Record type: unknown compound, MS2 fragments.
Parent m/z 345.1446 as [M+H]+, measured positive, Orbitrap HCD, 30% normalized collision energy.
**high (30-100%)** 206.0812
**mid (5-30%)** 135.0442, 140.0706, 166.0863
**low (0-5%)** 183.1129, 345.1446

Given [M+H]+, one obtains M = 345.1446 - 1.0073 = 344.1373 Da.
Of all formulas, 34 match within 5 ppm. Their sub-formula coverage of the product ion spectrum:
C18H20N2O5 +0.3 ppm, 100%
C11H20N8O3S -1.7 ppm, 100%
C13H21ClN6O3 +2.8 ppm, 100%
C15H21FN2O6 -3.0 ppm, 100%
Rather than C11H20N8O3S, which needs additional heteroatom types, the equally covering C18H20N2O5 is selected (+0.3 ppm, RDBE 10).
The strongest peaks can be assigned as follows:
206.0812 C11H12NO3+, loss of C7H9NO2
183.1129 C9H15N2O2+, loss of C9H6O3
166.0863 C9H12NO2+, loss of C9H9NO3
140.0706 C7H10NO2+, loss of C11H11NO3
135.0442 C8H7O2+, loss of C10H14N2O3; methylenedioxybenzyl or methoxybenzoyl
Putative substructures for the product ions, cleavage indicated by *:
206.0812 *CCNC(=O)Cc1ccc2c(c1)OCO2
183.1129 *NCCn1c(C)cc(OC)cc1=O
166.0863 *CCn1c(C)cc(OC)cc1=O
140.0706 *n1c(C)cc(OC)cc1=O
Assigned: 2-(benzo[d][1,3]dioxol-5-yl)-N-(2-(4-methoxy-6-methyl-2-oxopyridin-1(2H)-yl)ethyl)acetamide / C18H20N2O5 / COc1cc(C)n(CCNC(=O)Cc2ccc3c(c2)OCO3)c(=O)c1
